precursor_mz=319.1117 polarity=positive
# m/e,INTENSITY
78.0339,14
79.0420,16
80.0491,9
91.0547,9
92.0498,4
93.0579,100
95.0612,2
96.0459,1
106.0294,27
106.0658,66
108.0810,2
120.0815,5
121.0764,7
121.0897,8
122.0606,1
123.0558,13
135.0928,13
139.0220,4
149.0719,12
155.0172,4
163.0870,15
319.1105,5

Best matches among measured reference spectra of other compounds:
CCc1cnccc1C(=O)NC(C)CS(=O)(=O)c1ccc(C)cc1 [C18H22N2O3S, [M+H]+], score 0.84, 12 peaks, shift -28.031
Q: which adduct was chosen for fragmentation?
[M+H]+
Empirical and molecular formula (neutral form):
C16H18N2O3S
Deduced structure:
Cc1ccc(S(=O)(=O)CC(C)NC(=O)c2ccncc2)cc1
What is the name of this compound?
N-[1-(4-methylbenzenesulfonyl)propan-2-yl]pyridine-4-carboxamide
MS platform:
Bruker timsTOF Pro 2
CE:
40 eV
Collision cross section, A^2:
181.9
